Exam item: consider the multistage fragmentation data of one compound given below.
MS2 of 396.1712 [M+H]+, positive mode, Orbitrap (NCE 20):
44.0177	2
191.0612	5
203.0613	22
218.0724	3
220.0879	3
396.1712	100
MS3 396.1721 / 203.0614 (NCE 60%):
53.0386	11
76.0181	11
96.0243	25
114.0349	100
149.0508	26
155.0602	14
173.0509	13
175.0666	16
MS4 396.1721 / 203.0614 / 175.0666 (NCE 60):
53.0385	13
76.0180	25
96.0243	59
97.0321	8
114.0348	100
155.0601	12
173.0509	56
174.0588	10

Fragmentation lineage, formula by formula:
C22H23FN3O3+, minus C11H15NO2 gives C11H8FN2O+, minus CO gives C10H8FN2+
What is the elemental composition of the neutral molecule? C22H22FN3O3. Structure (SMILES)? CC(C)c1ccc(OCC(=O)N2CCc3nc4ccc(F)cn4c(=O)c3C2)cc1.
